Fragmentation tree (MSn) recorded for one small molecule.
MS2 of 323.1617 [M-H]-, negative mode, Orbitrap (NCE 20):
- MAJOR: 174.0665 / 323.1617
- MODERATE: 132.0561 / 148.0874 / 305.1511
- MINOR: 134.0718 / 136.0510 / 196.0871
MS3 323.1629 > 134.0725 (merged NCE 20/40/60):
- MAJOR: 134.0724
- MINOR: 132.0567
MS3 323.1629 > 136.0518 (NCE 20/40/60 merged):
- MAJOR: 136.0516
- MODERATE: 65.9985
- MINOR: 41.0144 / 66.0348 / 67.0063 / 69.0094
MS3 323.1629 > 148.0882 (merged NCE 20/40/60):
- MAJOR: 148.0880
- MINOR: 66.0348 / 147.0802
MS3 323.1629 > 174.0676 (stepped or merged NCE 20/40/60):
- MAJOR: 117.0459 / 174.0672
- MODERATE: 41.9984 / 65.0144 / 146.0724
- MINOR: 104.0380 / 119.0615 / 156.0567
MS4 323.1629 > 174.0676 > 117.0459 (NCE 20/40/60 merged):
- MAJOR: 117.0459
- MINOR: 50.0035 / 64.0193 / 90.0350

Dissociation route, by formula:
C17H19N6O- -(C10H11N3O)-> C7H8N3-
C17H19N6O- -(C11H13N3)-> C6H6N3O-
C17H19N6O- -(C9H9N3O)-> C8H10N3-
C17H19N6O- -(C8H11N3)-> C9H8N3O- -(C2H3NO)-> C7H5N2-
Question: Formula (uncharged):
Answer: C17H20N6O
Question: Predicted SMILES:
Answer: Cc1cc(NCC2CCC(c3nc(C4CC4)n[nH]3)O2)c(C#N)cn1
